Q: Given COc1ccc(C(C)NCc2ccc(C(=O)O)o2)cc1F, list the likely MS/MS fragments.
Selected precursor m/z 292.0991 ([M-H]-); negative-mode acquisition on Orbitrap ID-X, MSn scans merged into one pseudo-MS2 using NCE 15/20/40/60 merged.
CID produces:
MEDIUM [5-30%]: [41.003 62.016 [C5H2-] 95.050]
STRONG [above 30% of base peak]: [75.024 [C6H3-] 81.034 [C5H5O-] 95.030 [C6H4F-] 110.017 [C6H3FO-] 125.041 [C7H6FO-] 136.056 [C8H7FN-] 166.067 248.109 [C14H15FNO2-] 292.099 [C15H15FNO4-]]
